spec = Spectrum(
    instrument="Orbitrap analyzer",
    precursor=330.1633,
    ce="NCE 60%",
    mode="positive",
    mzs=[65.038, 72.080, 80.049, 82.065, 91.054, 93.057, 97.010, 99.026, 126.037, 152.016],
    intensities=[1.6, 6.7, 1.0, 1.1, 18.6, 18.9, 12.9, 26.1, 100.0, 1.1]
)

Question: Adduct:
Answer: [M+H]+
Question: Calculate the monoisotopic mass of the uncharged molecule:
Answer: 329.1562
Question: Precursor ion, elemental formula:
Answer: C18H24N3OS+
Question: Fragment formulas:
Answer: 126.037 C6H8NS+, 99.026 C5H7S+, 93.057 C6H7N+
Question: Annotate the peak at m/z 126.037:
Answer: C6H8NS+
Question: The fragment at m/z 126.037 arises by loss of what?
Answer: C12H16N2O
Question: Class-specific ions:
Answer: 91.054 = benzyl/tropylium
Question: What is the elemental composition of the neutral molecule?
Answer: C18H23N3OS
Question: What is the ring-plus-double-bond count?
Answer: 9
Question: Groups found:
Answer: tertiary amine; urea; benzene ring; pyrrolidine; thiophene
Question: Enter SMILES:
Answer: O=C(NCc1ccccc1)NCC(c1ccsc1)N1CCCC1
